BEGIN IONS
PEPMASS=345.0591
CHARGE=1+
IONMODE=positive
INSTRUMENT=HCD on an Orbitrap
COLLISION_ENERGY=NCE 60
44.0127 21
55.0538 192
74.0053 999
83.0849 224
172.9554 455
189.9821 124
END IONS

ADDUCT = [M+H]+
NEUTRAL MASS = 344.0517
CANDIDATE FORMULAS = C15H18Cl2N2OS (+0.4 ppm), C19H9FN4S (-4.0 ppm), C12H9N8O3P (-4.9 ppm); 65 CHNOPSFCl formulas within 5 ppm
FORMULA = C15H18Cl2N2OS
FRAGMENTS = 172.9554 C7H3Cl2O+, 83.0849 C6H11+, 74.0053 C2H4NS+
SMILES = CN(C(=S)NC(=O)c1ccc(Cl)cc1Cl)C1CCCCC1
NAME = 2,4-dichloro-N-[cyclohexyl(methyl)carbamothioyl]benzamide
